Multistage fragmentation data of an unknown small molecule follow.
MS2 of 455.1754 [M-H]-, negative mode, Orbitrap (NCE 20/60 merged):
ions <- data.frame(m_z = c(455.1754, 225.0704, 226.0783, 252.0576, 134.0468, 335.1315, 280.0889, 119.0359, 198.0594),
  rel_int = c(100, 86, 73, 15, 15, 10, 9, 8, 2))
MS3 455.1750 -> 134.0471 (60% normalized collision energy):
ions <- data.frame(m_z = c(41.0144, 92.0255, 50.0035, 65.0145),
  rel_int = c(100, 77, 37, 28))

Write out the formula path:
C24H20FN8O- -(C19H16FN3O)-> C5H4N5-
1. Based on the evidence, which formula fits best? C24H21FN8O
2. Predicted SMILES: O=C(Nc1ccc2nc(-c3cccc(F)c3)[nH]c2c1)C1CCN(c2ccc3nncn3n2)CC1
